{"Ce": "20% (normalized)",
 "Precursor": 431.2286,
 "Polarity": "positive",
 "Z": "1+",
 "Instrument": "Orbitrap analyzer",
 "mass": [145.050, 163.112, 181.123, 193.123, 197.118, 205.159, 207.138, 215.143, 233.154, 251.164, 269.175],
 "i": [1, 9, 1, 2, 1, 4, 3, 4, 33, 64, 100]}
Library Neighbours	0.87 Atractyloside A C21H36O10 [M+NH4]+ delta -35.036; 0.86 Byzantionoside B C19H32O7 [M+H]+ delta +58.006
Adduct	[M+H]+
Candidate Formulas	C12H28F2N10O5 (+0.2 ppm), C17H39ClN4O2S2 (+2.4 ppm), C21H34O9 (+2.4 ppm), C16H36Cl2N6O3 (-3.0 ppm); 54 CHNOPSFCl formulas within 5 ppm
Formula	C21H34O9
Fragments	269.175 C15H25O4+; 251.164 C15H23O3+; 233.154 C15H21O2+; 215.143 C15H19O+; 163.112 C11H15O+
Class	Lipids and lipid-like molecules > Prenol lipids > Terpene glycosides
Np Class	Terpenoids > Sesquiterpenoids
Smiles	CC1=C2CC(O)(C(C)(C)O)C(OC3OC(CO)C(O)C(O)C3O)CC(C)C2CC1=O
Reported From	Gardenia jasminoides
